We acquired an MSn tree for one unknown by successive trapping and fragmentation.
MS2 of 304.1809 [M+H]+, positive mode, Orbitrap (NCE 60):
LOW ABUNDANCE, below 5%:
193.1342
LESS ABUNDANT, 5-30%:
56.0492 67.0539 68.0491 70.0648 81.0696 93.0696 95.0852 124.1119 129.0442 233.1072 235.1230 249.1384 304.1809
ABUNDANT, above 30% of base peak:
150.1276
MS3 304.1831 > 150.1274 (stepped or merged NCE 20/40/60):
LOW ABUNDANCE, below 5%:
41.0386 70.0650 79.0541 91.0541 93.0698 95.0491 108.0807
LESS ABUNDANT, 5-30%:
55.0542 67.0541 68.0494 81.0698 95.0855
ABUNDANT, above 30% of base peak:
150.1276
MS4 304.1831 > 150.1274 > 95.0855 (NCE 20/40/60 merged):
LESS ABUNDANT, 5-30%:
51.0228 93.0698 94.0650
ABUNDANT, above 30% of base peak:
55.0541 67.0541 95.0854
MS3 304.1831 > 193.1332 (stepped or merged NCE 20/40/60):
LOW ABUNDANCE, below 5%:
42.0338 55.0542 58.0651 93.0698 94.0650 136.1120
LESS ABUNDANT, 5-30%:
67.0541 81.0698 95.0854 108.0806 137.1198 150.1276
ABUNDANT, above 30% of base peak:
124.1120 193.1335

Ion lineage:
C17H23FN3O+ -(C7H7FN2O)-> C10H16N+ -(C3H5N)-> C7H11+
C17H23FN3O+ -(C6H6FN)-> C11H17N2O+
Formula	C17H22FN3O
Smiles	O=C(Nc1ccccc1F)N1CC(N2CC3CCCC3C2)C1
